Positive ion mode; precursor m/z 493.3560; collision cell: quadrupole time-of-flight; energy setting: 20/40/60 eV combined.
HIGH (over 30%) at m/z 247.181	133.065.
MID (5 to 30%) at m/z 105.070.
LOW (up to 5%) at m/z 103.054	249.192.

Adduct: [2M+H]+
Formula: C15H22N2O
Smiles: CNCC1CCN(C(=O)c2ccc(C)cc2C)C1
Name: {[1-(2,4-dimethylbenzoyl)pyrrolidin-3-yl]methyl}(methyl)amine
